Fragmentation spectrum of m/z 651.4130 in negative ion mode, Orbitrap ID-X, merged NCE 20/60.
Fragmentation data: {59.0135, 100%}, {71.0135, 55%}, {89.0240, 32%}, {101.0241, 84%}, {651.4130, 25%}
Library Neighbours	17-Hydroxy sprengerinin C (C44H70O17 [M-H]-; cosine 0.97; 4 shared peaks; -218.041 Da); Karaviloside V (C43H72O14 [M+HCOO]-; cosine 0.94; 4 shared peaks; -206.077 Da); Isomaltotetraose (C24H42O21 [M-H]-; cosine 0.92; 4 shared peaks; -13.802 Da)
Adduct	[M-H]-
Neutral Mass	652.4186
Formula	C36H60O10
Precursor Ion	C36H59O10-
Fragments	101.0241 C4H5O3-; 71.0135 C3H3O2-; 59.0135 C2H3O2-
Class	Lipids and lipid-like molecules > Prenol lipids > Terpene glycosides
Np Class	Terpenoids / Triterpenoids
Groups	carboxylic acid; alcohol; glycoside; steroid-type tetracycle
Name	Fumihopaside A
Smiles	C(C)(O)(C(=O)O)C1CCC2(C)C1CCC1(C)C2CCC2C3(C)CCC(O)C(C)(COC4OC(CO)C(O)C(O)C4O)C3CCC21C
Reported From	Aspergillus fumigatus
